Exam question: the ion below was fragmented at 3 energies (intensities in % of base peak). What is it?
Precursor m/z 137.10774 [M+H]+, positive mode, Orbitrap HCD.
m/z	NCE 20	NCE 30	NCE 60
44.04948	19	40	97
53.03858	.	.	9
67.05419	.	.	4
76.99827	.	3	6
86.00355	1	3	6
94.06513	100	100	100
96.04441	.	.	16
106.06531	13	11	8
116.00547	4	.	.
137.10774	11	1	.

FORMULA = C8H12N2
CLASS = Amines
NAME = betahistine
SMILES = CNCCc1ccccn1
